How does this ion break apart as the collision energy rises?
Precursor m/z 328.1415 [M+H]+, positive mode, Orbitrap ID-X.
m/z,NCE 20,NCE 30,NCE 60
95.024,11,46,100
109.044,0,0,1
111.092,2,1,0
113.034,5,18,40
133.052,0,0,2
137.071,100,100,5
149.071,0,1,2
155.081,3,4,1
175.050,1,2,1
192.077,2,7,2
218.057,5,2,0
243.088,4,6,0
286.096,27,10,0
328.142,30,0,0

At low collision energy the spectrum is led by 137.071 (C7H9N2O+); at high energy, 95.024 (C4H3N2O+) takes over.
Fragments: 286.096 C13H12N5O3+, 137.071 C7H9N2O+, 95.024 C4H3N2O+
Formula: C16H17N5O3
Smiles: c1(-c2nnc(NC(=O)c3ccnn3C(C)C)o2)cccc(OC)c1
